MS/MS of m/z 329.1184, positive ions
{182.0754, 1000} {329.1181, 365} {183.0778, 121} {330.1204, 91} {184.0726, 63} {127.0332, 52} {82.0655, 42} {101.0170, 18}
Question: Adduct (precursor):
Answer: [M+H]+
Question: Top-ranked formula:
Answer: C15H16N6OS
Question: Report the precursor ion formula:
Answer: C15H17N6OS+
Question: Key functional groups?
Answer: tertiary amine; pyridine; piperazine; thiazole
Question: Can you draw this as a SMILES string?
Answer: c1cncc(-c2noc(CN3CCN(c4nccs4)CC3)n2)c1
Question: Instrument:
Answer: Bruker timsTOF Pro 2
Question: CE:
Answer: 20 eV
Question: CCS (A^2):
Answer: 178.8
